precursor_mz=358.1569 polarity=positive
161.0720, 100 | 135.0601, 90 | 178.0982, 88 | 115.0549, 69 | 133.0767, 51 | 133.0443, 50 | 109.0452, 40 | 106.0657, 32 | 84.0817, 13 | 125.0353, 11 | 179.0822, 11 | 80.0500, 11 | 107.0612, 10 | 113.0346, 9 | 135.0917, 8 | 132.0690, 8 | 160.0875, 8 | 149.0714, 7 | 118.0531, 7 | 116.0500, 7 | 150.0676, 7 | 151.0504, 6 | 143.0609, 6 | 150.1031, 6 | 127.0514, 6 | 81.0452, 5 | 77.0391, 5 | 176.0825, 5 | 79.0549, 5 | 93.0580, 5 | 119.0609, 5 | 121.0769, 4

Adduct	[M+H]+
Candidate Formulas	C19H20FN3O3 (+2.1 ppm), C9H18F3N9O3 (+3.2 ppm), C22H19N3O2 (+5.3 ppm), C19H20F5N (-5.5 ppm), C12H23N9S2 (-6.0 ppm); 68 CHNOPSFCl formulas within 10 ppm
Formula	C19H20FN3O3
Fragments	135.0917 C8H11N2+, 135.0601 C9H8F+, 133.0443 C9H6F+, 113.0346 C4H5N2O2+, 109.0452 C7H6F+, 106.0657 C7H8N+, 84.0817 C5H10N+, 80.0500 C5H6N+
Diagnostic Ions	109.0452 = fluorobenzyl; 84.0817 = tetrahydropyridinium (piperidine type)
Name	5-{1-[4-(3-fluorophenyl)but-3-enoyl]piperidin-2-yl}-1H-pyrazole-4-carboxylic acid
Smiles	O=C(O)c1cn[nH]c1C1CCCCN1C(=O)CC=Cc1cccc(F)c1
Instrument	Bruker timsTOF Pro 2
Collision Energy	60 eV
Ccs	186.9
